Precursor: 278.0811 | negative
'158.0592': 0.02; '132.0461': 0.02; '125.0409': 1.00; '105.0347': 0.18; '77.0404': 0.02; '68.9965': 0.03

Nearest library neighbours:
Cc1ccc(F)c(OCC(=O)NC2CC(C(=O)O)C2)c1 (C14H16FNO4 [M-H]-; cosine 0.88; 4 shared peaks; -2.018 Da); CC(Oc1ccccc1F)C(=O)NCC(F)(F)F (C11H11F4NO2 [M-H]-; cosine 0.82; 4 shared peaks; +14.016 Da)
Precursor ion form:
[M-H]-
Neutral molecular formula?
C12H13F4NO2
Which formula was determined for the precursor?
C12H12F4NO2-
Inferred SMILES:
C(F)(F)(F)CNC(=O)C(C)Oc1cc(C)ccc1F
Instrument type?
Bruker timsTOF Pro 2
Which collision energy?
60 eV
Collision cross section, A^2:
156.5
